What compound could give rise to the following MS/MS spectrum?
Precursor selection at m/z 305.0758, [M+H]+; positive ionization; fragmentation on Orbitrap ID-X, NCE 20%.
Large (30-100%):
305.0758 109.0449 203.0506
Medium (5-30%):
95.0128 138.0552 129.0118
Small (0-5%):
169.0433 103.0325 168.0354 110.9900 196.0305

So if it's [M+H]+, the molecule itself is 305.0758 - 1.0073 = 304.0685 Da.
5 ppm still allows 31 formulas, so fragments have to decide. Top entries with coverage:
C15H13FN2O2S +1.1 ppm, 100%
C12H14F2N2O3S -2.6 ppm, 72%
C12H11F3N2O4 +4.7 ppm, 59%
C14H18ClFO2S -4.9 ppm, 55%
C15H13FN2O2S (+1.1 ppm, RDBE 10) gives the best fit to the product ions.
Fragment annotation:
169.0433 C7H9N2OS+, loss of C8H5FO
138.0552 C7H8NO2+, loss of C8H6FNS
129.0118 C4H5N2OS+, loss of C11H9FO
109.0449 C7H6F+, loss of C8H8N2O2S; fluorobenzyl
95.0128 C5H3O2+, loss of C10H11FN2S
The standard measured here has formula C15H13FN2O2S and structure O=C(c1ccco1)N1CCN=C1SCc1cccc(F)c1.
